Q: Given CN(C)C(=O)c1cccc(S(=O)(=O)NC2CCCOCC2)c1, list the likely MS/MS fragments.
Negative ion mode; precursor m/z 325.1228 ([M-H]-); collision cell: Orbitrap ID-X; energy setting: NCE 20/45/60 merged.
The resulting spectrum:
63.9619;20 = O2S-
64.9697;10 = HO2S-
79.9807;2 = H2NO2S-
121.0289;4
142.0868;4
143.0901;3
148.0762;4 = C9H10NO-
163.0870;11
178.0537;3 = C6H12NO3S-
183.0114;6 = C8H7O3S-
189.1027;6
203.1183;7
212.0380;11 = C9H10NO3S-
227.0489;16 = C9H11N2O3S-
257.0523;2
325.1229;100 = C15H21N2O4S-
